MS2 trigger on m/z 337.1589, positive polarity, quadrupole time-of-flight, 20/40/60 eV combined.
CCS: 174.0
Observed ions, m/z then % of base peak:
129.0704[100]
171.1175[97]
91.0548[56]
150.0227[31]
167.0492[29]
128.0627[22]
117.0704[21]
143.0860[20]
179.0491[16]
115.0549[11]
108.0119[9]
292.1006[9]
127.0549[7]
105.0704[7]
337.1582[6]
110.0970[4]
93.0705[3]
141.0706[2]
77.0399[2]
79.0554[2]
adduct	[M+H]+
formula	C17H24N2O3S
groups	amide, sulfonamide, benzene ring
smiles	CN(C)S(=O)(=O)CC(=O)N1CC2CCCCC21c1ccccc1
name	N,N-dimethyl-2-oxo-2-{6-phenyl-7-azabicyclo[4.2.0]octan-7-yl}ethane-1-sulfonamide
